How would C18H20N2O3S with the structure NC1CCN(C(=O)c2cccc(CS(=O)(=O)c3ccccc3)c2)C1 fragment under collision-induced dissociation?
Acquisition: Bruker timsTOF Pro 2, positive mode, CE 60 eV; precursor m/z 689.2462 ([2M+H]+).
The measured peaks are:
peak_mz	Int.	annotation
259.043	100	C14H11O3S+
119.050	11	C8H7O+
204.126	7	C12H16N2O+
203.118	7	C12H15N2O+
Ion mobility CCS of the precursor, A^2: 256.4
